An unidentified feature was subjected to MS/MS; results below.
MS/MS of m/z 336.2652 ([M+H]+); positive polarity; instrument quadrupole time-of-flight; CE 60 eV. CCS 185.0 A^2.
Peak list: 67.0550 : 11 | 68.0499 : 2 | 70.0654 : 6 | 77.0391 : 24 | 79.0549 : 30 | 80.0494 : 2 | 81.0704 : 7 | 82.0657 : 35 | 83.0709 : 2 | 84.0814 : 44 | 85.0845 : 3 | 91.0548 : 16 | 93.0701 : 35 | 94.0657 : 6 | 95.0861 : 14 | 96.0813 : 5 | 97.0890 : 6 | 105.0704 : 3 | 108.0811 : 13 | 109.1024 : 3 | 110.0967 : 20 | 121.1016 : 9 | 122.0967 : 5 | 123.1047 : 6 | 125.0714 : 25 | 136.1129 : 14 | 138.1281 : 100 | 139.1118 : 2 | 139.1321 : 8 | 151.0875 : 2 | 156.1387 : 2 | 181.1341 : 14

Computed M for [M+H]+: 336.2652 - 1.0073 = 335.2579
My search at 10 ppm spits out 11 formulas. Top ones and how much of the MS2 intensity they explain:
C12H33N9S -0.1 ppm, 51%
C19H33N3O2 +1.9 ppm, 87%
C12H30FN9O +6.5 ppm, 52%
C14H31F2N7 -8.9 ppm, 51%
C15H29N9 +9.9 ppm, 78%
Second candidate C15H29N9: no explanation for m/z 151.0875. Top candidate C19H33N3O2: C8H11N2O+.
Best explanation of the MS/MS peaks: C19H33N3O2 (+1.9 ppm, RDBE 5).
Fragment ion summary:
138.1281 C9H16N+, loss of C10H18N2O2
93.0701 C7H9+, loss of C12H25N3O2
84.0814 C5H10N+, loss of C14H24N2O2; tetrahydropyridinium (piperidine type)
82.0657 C5H8N+, loss of C14H26N2O2
79.0549 C6H7+, loss of C13H27N3O2
So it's C=C(C)CN1CCC(NC(=O)NC2CCOC23CCCCC3)CC1, which fits C19H33N3O2.
